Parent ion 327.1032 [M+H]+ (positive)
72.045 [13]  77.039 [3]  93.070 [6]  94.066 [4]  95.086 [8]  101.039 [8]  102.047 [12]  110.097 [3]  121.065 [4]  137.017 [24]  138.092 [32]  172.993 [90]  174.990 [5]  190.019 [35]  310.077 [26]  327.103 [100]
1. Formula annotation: C16H20Cl2N2O
2. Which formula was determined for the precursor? C16H21Cl2N2O+
3. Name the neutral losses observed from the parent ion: H3N (ammonia) to 310.077
4. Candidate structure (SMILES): CC(NC(=O)C1C2CCC(C2)C1N)c1cccc(Cl)c1Cl
5. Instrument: Bruker timsTOF Pro 2
6. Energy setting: 20/40/60 eV combined
7. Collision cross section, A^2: 178.0
